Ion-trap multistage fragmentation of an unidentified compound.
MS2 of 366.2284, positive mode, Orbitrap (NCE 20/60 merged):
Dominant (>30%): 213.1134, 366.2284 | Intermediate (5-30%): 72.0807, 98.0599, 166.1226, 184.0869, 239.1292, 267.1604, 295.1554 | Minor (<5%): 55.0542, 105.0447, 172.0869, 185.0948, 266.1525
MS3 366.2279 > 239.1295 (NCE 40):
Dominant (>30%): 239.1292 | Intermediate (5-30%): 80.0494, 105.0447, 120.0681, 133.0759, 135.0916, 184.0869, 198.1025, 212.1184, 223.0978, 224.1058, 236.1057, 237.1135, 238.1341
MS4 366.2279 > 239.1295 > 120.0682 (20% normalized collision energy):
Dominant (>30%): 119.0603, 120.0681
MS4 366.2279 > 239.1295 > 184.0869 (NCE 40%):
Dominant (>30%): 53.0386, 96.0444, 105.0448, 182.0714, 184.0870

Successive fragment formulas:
C21H28N5O+ -(C7H13NO)-> C14H15N4+ -(C7H7N2)-> C7H8N2+
C21H28N5O+ -(C7H13NO)-> C14H15N4+ -(C3H5N)-> C11H10N3+
adduct: [M+H]+
formula: C21H27N5O
smiles: CCc1cc(N2CCC(C(=O)N3CCCC3)CC2)nc(-c2ccccn2)n1
